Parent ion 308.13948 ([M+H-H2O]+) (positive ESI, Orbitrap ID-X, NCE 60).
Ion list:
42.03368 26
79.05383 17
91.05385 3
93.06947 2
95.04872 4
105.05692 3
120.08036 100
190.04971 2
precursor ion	C18H18N3O2+
fragments	120.08036 C8H10N+; 95.04872 C6H7O+; 91.05385 C7H7+; 79.05383 C6H7+; 42.03368 C2H4N+
formula	C18H19N3O3
rdbe	11
smiles	Cn1cccc1C(O)CCNC(=O)c1cc(-c2ccccc2)on1
